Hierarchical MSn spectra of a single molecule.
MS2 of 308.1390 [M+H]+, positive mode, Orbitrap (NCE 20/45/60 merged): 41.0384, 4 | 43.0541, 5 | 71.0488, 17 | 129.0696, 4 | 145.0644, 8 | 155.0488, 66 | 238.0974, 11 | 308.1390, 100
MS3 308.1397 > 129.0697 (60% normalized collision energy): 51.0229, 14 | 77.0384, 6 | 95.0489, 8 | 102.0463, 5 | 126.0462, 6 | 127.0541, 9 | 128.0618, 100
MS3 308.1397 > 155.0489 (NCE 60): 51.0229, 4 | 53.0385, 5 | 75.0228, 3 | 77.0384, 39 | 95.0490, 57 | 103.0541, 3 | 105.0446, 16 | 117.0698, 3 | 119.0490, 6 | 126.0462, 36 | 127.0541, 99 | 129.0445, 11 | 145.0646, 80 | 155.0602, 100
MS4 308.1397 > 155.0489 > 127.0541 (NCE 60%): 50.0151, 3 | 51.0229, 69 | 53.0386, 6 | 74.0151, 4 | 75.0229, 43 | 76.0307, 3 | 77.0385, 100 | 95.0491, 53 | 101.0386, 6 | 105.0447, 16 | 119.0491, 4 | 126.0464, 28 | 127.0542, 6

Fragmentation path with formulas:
C18H18N3O2+ -(C8H9N3O2)-> C10H9+
C18H18N3O2+ -(C7H11N3O)-> C11H7O+ -(CO)-> C10H7+
Formula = C18H17N3O2
Smiles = O=C(Nc1cnn(C2CCOC2)c1)c1cccc2ccccc12
